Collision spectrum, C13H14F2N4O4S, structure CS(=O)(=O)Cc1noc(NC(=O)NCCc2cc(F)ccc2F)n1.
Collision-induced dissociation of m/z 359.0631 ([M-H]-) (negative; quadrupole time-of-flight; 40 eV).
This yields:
176.0139 / 100.0
117.9973 / 8.7
97.0286 / 11.6
96.0209 / 45.8
78.9868 / 30.9 = CH3O2S-
66.0105 / 5.3 = C2N3-
63.9637 / 5.5 = O2S-
